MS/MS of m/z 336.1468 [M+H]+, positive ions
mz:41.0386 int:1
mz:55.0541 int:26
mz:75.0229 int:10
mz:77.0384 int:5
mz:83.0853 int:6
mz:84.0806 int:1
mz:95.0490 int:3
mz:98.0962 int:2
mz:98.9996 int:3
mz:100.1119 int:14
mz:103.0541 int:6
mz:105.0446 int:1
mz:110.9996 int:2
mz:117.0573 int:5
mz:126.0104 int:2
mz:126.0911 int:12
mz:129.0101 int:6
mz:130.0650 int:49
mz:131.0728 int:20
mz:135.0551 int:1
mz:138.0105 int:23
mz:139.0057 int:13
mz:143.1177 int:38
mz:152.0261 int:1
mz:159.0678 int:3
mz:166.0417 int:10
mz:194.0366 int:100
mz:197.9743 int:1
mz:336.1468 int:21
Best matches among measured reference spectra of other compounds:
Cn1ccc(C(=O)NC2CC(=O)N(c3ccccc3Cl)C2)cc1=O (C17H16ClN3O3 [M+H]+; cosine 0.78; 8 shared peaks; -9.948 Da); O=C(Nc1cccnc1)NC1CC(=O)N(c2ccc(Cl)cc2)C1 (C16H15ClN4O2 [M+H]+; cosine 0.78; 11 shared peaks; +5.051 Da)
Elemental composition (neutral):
C17H22ClN3O2
Peak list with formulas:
194.0366 C10H9ClNO+, 143.1177 C7H15N2O+, 130.0650 C9H8N+
Which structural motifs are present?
lactam, urea, benzene ring, piperidine, aryl chloride
Canonical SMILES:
CC1CCCN(C(=O)NC2CC(=O)N(c3ccc(Cl)cc3)C2)C1
Which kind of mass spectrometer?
Orbitrap ID-X, MSn scans merged into one pseudo-MS2
Which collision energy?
merged NCE 20/30/40/60
